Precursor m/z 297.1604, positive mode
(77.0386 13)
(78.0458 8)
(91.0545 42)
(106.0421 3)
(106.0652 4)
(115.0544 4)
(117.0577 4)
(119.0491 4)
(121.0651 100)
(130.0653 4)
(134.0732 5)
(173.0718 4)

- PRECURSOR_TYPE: [M+H]+
- MolecularFormula: C18H20N2O2
- Do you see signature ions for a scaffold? 91.0545 = benzyl/tropylium; 77.0386 = phenyl
- Functional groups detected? lactam; methoxy; aniline nitrogen; benzene ring
- Assigned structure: c1cc(NC(CC)c2ccc(OC)cc2)cc2c1CNC2=O
- Instrument: Bruker timsTOF Pro 2
- CE: 60 eV
- Collision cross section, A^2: 175.3
